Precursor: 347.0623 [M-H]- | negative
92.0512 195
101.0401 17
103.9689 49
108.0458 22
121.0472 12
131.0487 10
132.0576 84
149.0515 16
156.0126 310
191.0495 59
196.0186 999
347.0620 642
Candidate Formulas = C15H13FN4O3S (+1.0 ppm), C14H18Cl2F4O (+7.2 ppm), C9H20N2O8S2 (+10.0 ppm); 115 CHNOPSFCl formulas within 10 ppm
Formula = C15H13FN4O3S
Fragments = 156.0126 C6H6NO2S-
Smiles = Cc1ccc(S(=O)(=O)Nc2nnc(-c3cc(F)ccc3C)o2)cn1
Instrument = Bruker timsTOF Pro 2
Collision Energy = stepped 20/40/60 eV
Ccs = 179.7
